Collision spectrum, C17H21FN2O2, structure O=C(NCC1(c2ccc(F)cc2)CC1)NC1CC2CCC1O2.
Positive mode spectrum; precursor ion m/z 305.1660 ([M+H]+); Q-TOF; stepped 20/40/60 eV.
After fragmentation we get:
strong (>30%): 114.0917 [C6H12NO+]
medium (5-30%): 77.0386 [C6H5+] 79.0542 [C6H7+] 96.0810 [C6H10N+] 97.0650 [C6H9O+] 109.0453 [C7H6F+] 166.1031 [C10H13FN+] 305.1660 [C17H22FN2O2+]
